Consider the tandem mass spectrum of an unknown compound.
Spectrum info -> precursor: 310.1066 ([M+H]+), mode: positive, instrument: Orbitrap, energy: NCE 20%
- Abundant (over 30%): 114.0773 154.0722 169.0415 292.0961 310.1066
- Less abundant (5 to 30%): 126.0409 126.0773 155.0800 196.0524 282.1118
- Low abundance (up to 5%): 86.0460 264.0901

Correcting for [M+H]+, the parent compound comes out at 310.1066 - 1.0073 = 309.0993 Da.
Mass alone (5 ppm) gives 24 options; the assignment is C13H16ClN5O2, error +0.2 ppm, RDBE 8.
How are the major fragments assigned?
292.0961 C13H15ClN5O+, loss of water (H2O)
282.1118 C12H17ClN5O+, loss of carbon monoxide (CO)
196.0524 C10H11ClNO+, loss of C3H6N4O
169.0415 C9H10ClO+, loss of C4H7N5O
155.0800 C5H9N5O+, loss of C8H8ClO
154.0722 C5H8N5O+, loss of C8H9ClO
126.0773 C4H8N5+, loss of C9H9ClO2
126.0409 C3H4N5O+, loss of C10H13ClO
114.0773 C3H8N5+, loss of C10H9ClO2
The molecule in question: 2-(4-chloro-3,5-dimethylphenoxy)-N-(2-ethyl-2H-tetrazol-5-yl)acetamide (C13H16ClN5O2), SMILES CCn1nnc(NC(=O)COc2cc(C)c(Cl)c(C)c2)n1.
